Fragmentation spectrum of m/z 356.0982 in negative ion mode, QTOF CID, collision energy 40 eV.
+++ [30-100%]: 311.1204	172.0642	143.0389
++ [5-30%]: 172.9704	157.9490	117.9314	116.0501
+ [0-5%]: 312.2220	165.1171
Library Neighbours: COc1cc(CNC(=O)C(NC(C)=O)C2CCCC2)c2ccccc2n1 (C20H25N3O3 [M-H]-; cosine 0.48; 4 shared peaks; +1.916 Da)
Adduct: [M-H]-
Formula: C15H24BrN3O2
Fragments: 157.9490 C4H3BrN2-
Smiles: CCc1n[nH]c(C(=O)NC(CCO)C2CCCCC2)c1Br
